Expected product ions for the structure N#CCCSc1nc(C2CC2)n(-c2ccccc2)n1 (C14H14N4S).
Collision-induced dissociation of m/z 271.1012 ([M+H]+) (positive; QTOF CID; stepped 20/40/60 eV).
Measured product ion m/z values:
# Tall
218.075 [C11H12N3S+]; 271.102 [C14H15N4S+]
# Medium
109.011; 151.033 [C7H7N2S+]; 92.049; 220.072; 77.038 [C6H5+]; 118.053
# Short
124.022; 103.054; 93.057; 91.054; 68.049; 91.041
Ion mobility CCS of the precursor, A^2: 159.5
